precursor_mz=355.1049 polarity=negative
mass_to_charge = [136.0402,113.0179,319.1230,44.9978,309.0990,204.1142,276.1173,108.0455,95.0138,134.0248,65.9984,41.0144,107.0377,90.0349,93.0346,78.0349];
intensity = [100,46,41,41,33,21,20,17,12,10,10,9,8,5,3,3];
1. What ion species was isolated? [M+HCOO]-
2. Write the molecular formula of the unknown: C16H14N4O3
3. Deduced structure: O=C(NCc1cnn2ccccc12)Nc1ccc2c(c1)OCO2
4. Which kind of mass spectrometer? Orbitrap ID-X, MSn scans merged into one pseudo-MS2
5. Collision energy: merged NCE 15/20/40/60
